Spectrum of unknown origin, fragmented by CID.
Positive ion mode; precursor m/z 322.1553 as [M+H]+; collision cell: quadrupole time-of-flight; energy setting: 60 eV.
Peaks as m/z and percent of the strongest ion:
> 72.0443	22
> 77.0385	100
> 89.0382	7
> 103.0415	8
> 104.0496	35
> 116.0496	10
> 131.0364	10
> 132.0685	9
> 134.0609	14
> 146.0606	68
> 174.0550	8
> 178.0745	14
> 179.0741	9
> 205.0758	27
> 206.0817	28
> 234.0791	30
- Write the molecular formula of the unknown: C19H19N3O2
- In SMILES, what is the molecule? COc1ccc(-c2nn(-c3ccccc3)cc2C(=O)N(C)C)cc1
